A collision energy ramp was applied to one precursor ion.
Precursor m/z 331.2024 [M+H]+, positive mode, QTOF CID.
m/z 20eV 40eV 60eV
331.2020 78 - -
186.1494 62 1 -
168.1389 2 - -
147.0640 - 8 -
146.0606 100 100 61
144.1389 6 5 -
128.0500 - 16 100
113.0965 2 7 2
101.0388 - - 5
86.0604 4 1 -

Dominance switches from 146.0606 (C9H8NO+) to 128.0500 (C9H6N+) across the collision energy range.
{"fragments": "186.1494 C10H20NO2+; 146.0606 C9H8NO+; 128.0500 C9H6N+", "formula": "C19H26N2O3", "smiles": "CN(CCC1CCOCC1)C(=O)CC1CC(=O)Nc2ccccc21"}
